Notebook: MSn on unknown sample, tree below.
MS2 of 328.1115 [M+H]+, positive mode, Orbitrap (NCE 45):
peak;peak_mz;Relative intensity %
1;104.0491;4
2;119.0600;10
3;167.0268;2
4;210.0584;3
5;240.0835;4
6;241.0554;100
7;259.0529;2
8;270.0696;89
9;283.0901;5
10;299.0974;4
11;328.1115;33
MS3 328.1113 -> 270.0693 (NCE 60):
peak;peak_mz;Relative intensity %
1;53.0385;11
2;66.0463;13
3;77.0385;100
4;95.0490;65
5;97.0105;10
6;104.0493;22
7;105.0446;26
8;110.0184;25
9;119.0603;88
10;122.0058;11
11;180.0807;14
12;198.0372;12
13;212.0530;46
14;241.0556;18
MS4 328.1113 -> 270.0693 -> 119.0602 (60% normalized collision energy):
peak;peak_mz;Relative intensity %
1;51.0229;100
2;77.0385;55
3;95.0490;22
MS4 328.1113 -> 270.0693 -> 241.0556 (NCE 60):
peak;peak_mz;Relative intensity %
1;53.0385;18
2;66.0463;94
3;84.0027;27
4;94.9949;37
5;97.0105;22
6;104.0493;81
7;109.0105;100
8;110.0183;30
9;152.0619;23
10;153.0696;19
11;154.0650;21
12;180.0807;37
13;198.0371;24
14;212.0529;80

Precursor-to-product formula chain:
C17H18N3O2S+ -(C3H6O)-> C14H12N3OS+ -(HN2)-> C14H11NOS+
formula	C17H17N3O2S
smiles	CC1(C)Cc2c(sc3nc(-c4ccccc4)n(N)c(=O)c23)CO1
